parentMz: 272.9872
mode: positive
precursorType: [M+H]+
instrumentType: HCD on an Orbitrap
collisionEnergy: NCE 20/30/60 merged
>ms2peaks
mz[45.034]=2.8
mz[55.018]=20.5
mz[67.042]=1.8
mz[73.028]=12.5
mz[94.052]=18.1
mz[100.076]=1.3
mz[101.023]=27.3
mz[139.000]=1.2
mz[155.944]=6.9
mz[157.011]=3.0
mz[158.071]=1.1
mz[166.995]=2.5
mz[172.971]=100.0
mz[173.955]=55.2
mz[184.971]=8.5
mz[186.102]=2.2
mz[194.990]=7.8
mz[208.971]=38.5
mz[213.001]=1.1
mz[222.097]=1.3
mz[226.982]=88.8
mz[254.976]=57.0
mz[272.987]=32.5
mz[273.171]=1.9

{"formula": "C9H9BrN2O3", "neutral_losses": "H2O (water) to 254.976, CH2O2 (formic acid (or H2O + CO)) to 226.982", "rdbe": "6", "class": "Organonitrogen compounds / N-arylamides", "name": "Bikinin", "smiles": "O=C(O)CCC(=O)Nc1ccc(Br)cn1"}
